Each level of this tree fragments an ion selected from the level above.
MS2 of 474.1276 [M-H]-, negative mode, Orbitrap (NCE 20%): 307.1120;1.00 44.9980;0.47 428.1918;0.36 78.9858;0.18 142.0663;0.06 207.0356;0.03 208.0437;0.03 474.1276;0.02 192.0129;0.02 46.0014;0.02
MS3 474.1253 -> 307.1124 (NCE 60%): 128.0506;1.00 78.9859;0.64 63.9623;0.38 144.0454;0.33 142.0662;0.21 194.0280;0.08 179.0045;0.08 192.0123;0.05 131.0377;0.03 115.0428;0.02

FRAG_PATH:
C23H25ClN3O4S- -(C8H6ClNO)-> C15H19N2O3S-
1. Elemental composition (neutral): C23H26ClN3O4S
2. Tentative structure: CCN(CC)C(=O)Cn1cc(S(=O)(=O)CC(=O)NCc2ccccc2Cl)c2ccccc21
